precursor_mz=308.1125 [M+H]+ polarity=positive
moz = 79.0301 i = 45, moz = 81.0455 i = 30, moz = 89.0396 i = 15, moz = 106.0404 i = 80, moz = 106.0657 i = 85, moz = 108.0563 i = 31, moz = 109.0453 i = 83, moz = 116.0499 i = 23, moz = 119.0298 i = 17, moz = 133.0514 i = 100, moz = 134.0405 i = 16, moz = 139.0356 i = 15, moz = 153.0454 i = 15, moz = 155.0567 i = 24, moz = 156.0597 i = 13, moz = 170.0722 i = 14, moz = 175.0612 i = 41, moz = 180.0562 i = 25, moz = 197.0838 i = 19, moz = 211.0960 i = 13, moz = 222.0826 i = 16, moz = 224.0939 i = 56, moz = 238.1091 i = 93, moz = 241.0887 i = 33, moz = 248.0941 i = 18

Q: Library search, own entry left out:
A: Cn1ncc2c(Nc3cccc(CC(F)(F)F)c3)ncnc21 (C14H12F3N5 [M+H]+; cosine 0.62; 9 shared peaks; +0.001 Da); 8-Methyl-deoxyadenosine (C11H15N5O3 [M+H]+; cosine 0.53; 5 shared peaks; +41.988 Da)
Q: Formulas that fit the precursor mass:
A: C14H12F3N5 (+2.4 ppm), C13H17ClF3N3 (-3.5 ppm), C8H17ClF3N5O2 (+9.6 ppm); 39 CHNOPSFCl formulas within 10 ppm
Q: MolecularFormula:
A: C14H12F3N5
Q: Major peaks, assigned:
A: 238.1091 C13H12N5+, 224.0939 C12H10N5+, 175.0612 C8H8F3N+, 133.0514 C6H5N4+, 106.0657 C7H8N+
Q: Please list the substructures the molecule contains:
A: aniline nitrogen; benzene ring; imidazole; pyrimidine; trifluoromethyl
Q: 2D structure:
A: Cn1cnc2c(Nc3cccc(CC(F)(F)F)c3)ncnc21
Q: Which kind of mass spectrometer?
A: Bruker timsTOF Pro 2
Q: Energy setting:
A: 60 eV
Q: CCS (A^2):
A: 165.9
